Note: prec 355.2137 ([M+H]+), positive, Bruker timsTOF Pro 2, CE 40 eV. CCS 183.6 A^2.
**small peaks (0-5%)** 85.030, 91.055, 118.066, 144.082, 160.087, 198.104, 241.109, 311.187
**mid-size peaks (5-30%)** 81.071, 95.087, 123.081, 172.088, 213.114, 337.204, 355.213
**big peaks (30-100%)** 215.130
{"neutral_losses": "H2O (water) to 337.204", "formula": "C20H26N4O2", "smiles": "CC1CCC(CCC(=O)N2CCn3c(Cc4ccccc4)nnc3C2)O1"}
